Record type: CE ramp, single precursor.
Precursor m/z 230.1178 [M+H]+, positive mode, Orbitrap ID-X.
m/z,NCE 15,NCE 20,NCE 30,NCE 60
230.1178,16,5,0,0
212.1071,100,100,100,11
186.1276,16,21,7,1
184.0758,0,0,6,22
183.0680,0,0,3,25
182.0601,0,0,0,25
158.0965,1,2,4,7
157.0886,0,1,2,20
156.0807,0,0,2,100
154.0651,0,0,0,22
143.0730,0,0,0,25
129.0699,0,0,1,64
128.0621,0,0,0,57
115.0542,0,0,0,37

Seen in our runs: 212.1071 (C14H14NO+) tops the low-energy scan, 156.0807 (C11H10N+) tops the high-energy scan.
Product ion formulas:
212.1071 C14H14NO+; 186.1276 C13H16N+; 184.0758 C12H10NO+; 183.0680 C12H9NO+; 182.0601 C12H8NO+; 157.0886 C11H11N+; 156.0807 C11H10N+; 154.0651 C11H8N+
Top-ranked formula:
C14H15NO2
Canonical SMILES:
CCn1cc(-c2ccccc2)c(C(=O)O)c1C
Compound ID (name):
1-Ethyl-2-methyl-4-phenyl-1H-pyrrole-3-carboxylic acid
